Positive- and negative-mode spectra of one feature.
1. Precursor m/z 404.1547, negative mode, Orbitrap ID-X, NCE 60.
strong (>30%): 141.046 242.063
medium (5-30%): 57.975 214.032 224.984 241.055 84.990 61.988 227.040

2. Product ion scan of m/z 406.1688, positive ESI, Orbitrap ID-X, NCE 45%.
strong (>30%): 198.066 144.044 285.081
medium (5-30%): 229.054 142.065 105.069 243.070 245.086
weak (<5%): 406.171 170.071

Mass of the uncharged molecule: 405.1620 from 404.1547 as [M-H]-, 405.1615 from 406.1688 as [M+H]+.
1. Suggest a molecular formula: C22H23N5OS
2. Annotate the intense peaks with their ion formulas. from the [M-H]- precursor, 241.055 C12H9N4S-; 227.040 C11H7N4S-; 57.975 CNS-
3. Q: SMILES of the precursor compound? CCn1c(SCC(=O)NCCc2ccccc2)nnc1-c1c[nH]c2ccccc12
